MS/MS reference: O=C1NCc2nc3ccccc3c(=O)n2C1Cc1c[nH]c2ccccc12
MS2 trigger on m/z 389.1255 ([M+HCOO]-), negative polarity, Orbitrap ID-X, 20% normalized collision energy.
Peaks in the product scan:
[mz:44.9978 int:4; mz:214.0617 int:100 <C11H8N3O2->; mz:216.0772 int:4 <C11H10N3O2->; mz:343.1182 int:24]
